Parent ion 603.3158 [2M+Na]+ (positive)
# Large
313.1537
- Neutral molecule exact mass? 290.1630
- What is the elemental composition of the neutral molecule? C16H22N2O3
- Instrument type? Bruker timsTOF Pro 2
- Energy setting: 20/40/60 eV combined
- CCS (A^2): 244.1
